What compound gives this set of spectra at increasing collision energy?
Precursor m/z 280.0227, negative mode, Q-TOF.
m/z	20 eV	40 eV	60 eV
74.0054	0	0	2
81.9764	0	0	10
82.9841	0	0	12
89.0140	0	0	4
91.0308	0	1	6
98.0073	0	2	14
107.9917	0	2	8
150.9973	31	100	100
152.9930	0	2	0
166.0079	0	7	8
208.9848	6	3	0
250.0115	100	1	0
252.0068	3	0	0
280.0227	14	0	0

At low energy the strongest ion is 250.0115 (C10H8N3OS2-), but at high energy 150.9973 (C6H3N2OS-) outgrows it.
Precursor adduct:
[M-H]-
Annotated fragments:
250.0115 C10H8N3OS2-; 150.9973 C6H3N2OS-; 98.0073 C4H4NS-; 82.9841 C3HNS-
Chemical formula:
C11H11N3O2S2
Connectivity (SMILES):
Cc1ncc(C(=O)Nc2nc3c(s2)COCC3)s1
Give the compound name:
2-methyl-N-{4H,6H,7H-pyrano[4,3-d][1,3]thiazol-2-yl}-1,3-thiazole-5-carboxamide
